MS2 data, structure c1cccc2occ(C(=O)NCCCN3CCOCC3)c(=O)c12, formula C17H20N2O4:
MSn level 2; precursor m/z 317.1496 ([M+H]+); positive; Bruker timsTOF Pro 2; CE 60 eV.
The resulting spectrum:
FAINT [below 5%]	89.0388, 93.0338, 100.0761, 145.0286
INTENSE [above 30% of base peak]	121.0287, 172.0398, 173.0239
CCS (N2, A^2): 172.7
